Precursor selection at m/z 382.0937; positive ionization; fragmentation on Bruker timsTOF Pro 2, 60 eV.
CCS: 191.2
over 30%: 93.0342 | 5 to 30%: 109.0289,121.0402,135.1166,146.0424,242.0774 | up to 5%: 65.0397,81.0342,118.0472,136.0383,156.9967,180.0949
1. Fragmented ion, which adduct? [M+H]+
2. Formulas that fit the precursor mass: C11H22Cl2FN3O6 (-1.4 ppm), C15H18F3NO5S (+1.7 ppm), C13H15F4N5O2S (-4.8 ppm); 147 CHNOPSFCl formulas within 10 ppm
3. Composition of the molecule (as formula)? C15H18F3NO5S
4. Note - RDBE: 6
5. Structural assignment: CC(C)Oc1ccc(S(=O)(=O)N2CCC(C(=O)O)(C(F)(F)F)C2)cc1
